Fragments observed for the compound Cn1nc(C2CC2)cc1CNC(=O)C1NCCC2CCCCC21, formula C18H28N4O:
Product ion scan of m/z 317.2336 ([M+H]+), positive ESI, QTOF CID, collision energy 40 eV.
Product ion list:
S [above 30% of base peak]: 135.0926 [C8H11N2+],138.1283 [C9H16N+]
M [5-30%]: 94.0662 [C6H8N+],109.1022 [C8H13+],152.1190 [C8H14N3+]
W [below 5%]: 123.0924 [C7H11N2+]
CCS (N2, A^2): 183.2
